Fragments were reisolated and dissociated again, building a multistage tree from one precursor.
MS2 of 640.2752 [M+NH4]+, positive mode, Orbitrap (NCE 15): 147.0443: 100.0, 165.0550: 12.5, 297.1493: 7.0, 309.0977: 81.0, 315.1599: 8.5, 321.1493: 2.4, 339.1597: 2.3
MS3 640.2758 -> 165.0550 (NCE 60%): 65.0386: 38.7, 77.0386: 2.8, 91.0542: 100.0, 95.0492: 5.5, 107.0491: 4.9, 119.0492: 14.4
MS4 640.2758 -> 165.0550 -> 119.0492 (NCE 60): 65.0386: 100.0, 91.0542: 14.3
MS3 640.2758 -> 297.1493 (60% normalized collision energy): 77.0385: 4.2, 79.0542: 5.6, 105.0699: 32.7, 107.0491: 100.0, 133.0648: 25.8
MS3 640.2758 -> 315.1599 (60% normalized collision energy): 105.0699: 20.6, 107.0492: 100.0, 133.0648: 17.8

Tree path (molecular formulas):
C34H42NO11+ -(C25H33NO8)-> C9H9O3+ -(CH2O2)-> C8H7O+
C34H42NO11+ -(C15H21NO8)-> C19H21O3+
C34H42NO11+ -(C15H19NO7)-> C19H23O4+
1. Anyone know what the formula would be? C34H38O11
2. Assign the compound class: Linear diarylheptanoids
3. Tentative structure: O=C(CCc1ccc(O)cc1)CC(CCc1ccc(O)cc1)OC1OC(COC(=O)C=Cc2ccc(O)cc2)C(O)C(O)C1O
